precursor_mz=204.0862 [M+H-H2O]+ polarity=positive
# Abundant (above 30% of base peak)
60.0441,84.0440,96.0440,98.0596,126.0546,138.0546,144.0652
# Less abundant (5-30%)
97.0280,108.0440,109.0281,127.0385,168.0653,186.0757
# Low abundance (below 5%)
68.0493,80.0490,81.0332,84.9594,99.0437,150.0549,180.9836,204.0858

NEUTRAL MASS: 221.0899
FORMULA: C8H15NO6
FRAGMENTS: 186.0757 C8H12NO4+; 144.0652 C6H10NO3+; 138.0546 C7H8NO2+; 126.0546 C6H8NO2+; 98.0596 C5H8NO+; 96.0440 C5H6NO+; 84.0440 C4H6NO+; 60.0441 C2H6NO+
NP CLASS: Carbohydrates / Aminosugars and aminoglycosides / Aminosugars
GROUPS: amide; aldehyde; alcohol
SMILES: CC(=O)NC(C=O)C(O)C(O)C(O)CO
REPORTED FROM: Phaseolus vulgaris, Homo sapiens
INSTRUMENT: Orbitrap ID-X
COLLISION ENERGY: NCE 20
